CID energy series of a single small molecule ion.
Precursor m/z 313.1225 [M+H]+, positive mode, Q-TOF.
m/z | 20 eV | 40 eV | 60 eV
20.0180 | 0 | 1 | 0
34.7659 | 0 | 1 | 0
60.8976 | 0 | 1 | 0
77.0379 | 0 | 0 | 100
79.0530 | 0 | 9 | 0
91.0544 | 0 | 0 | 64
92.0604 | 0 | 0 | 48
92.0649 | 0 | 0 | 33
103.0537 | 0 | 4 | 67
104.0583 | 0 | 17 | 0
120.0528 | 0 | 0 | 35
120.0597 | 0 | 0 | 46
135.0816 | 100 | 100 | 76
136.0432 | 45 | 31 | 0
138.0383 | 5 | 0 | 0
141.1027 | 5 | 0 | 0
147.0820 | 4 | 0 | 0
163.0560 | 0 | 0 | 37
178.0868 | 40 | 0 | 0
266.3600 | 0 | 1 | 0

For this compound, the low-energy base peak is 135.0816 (C9H11O+) and the high-energy base peak is 77.0379 (C6H5+).
fragments: 178.0868 C10H12NO2+, 136.0432 C4H10NO2S+, 135.0816 C9H11O+, 103.0537 C8H7+, 92.0604 C7H8+, 91.0544 C7H7+, 77.0379 C6H5+
formula: C14H20N2O4S
smiles: COc1cc(C)cc(CNC(=O)N2CCS(=O)(=O)CC2)c1
name: N-[(3-methoxy-5-methylphenyl)methyl]-1,1-dioxo-1lambda6-thiomorpholine-4-carboxamide
